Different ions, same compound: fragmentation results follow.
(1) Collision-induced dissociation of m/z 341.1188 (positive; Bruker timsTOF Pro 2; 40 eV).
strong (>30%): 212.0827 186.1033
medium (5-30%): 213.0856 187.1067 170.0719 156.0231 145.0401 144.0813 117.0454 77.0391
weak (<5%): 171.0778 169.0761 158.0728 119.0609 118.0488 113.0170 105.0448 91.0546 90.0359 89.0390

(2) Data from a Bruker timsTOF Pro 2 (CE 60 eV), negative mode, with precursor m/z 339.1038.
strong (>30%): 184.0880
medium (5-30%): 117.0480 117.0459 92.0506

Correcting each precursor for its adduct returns 340.1115 from 341.1188 as [M+H]+; 340.1111 from 339.1038 as [M-H]-.
{"formula": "C16H16N6OS", "fragments": "from the [M+H]+ precursor, 212.0827 C12H10N3O+, 186.1033 C11H12N3+, 170.0719 C10H8N3+, 156.0231 C5H6N3OS+, 77.0391 C6H5+", "smiles": "CCc1nnc(NC(=O)c2nc(C3CC3)n(-c3ccccc3)n2)s1"}
